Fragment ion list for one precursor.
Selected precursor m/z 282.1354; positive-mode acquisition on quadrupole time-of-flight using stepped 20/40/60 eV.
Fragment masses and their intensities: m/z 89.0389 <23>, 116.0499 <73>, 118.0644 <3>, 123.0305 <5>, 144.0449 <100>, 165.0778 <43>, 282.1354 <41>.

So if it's [M+H]+, the molecule itself is 282.1354 - 1.0073 = 281.1281 Da.
Entry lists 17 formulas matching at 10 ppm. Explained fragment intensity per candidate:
C7H17ClFN9 +0.6 ppm, 90%
C15H15N5O +1.6 ppm, 99%
C12H16FN5O2 -2.4 ppm, 99%
C13H20N3O2P -4.2 ppm, 79%
Tie-break: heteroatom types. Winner C15H15N5O (+1.6 ppm, RDBE 11); runner-up C12H16FN5O2 needs more element kinds.
Given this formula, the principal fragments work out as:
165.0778 C7H9N4O+, loss of C8H7N
144.0449 C9H6NO+, loss of C6H10N4
123.0305 C4H3N4O+, loss of C11H13N
116.0499 C8H6N+, loss of C7H10N4O
The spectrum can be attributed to N-{5H,6H,7H,8H-[1,2,4]triazolo[4,3-a]pyridin-3-yl}indolizine-2-carboxamide, C15H15N5O, O=C(Nc1nnc2n1CCCC2)c1cc2ccccn2c1.
